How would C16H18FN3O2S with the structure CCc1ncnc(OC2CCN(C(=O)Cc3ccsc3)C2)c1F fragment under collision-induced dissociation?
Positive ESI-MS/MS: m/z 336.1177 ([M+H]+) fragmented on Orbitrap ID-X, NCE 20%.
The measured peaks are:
70.065 100 C4H8N+
98.096 2
143.061 11 C6H8FN2O+
190.043 3
194.063 35 C10H12NOS+
308.096 25
